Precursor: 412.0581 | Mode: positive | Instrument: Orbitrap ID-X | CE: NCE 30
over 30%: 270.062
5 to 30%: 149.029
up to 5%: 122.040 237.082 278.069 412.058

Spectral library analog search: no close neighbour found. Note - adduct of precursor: [M+H]+. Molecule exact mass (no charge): 411.0511. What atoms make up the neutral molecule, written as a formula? C20H14FN3O2S2. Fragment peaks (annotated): 270.062 C15H11FN2S+. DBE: 15. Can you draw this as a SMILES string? O=S(=O)(Nc1ccccc1-c1csc(-c2ccccc2F)n1)c1cccnc1.
